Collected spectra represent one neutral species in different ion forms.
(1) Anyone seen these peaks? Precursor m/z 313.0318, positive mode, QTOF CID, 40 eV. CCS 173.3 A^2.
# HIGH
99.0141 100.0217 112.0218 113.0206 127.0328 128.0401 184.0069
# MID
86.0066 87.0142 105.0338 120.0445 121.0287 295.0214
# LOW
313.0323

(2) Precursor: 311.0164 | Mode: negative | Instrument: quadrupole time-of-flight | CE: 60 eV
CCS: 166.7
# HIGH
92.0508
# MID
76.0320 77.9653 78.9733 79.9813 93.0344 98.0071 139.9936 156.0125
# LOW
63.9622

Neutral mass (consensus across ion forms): 312.0245 from 313.0318 as [M+H]+; 312.0237 from 311.0164 as [M-H]-
{"formula": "C12H12N2O4S2", "fragments": "from the [M-H]- precursor, 156.0125 C6H6NO2S-, 98.0071 C4H4NS-, 93.0344 C6H5O-, 79.9813 H2NO2S-, 78.9733 HNO2S-", "smiles": "Cc1ncc(CNS(=O)(=O)c2ccc(C(=O)O)cc2)s1"}
